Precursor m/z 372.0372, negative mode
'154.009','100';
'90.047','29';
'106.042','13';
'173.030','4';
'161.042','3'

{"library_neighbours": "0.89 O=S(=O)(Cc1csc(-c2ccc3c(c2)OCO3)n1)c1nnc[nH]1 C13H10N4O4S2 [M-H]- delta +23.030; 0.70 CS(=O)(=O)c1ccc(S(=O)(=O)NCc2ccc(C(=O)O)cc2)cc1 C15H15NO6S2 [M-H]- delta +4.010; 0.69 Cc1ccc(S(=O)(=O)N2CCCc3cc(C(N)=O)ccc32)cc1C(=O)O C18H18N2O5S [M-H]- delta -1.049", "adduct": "[M-H]-", "formula": "C18H15NO4S2", "fragments": "154.009 C7H6O2S-, 106.042 C7H6O-, 90.047 C7H6-", "groups": "carboxylic acid; sulfone; benzene ring; thiazole", "smiles": "Cc1ccc(S(=O)(=O)Cc2csc(-c3cccc(C(=O)O)c3)n2)cc1", "instrument": "Bruker timsTOF Pro 2", "collision_energy": "40 eV", "ccs": "190.4"}
